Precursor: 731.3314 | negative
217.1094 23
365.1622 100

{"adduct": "[2M-H]-", "neutral_mass": "366.1692", "formula": "C20H22N4O3", "fragments": "365.1622 C20H21N4O3-, 217.1094 C11H13N4O-", "groups": "carboxylic acid; amide; benzene ring; pyridine; pyrazole", "smiles": "Cc1nc2c(cnn2C(C)C)cc1C(=O)NCC(C(=O)O)c1ccccc1", "instrument": "Bruker timsTOF Pro 2", "collision_energy": "20 eV", "ccs": "271.3"}
